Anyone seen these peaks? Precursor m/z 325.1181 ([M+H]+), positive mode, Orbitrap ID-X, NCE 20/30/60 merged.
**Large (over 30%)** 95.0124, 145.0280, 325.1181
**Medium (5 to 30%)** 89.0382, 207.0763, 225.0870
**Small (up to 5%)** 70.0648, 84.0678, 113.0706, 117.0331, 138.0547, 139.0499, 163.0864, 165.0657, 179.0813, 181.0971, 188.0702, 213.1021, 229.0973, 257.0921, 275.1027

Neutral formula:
C18H16N2O4
In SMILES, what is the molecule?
O=C(c1ccco1)N1CCN(C(=O)c2cc3ccccc3o2)CC1
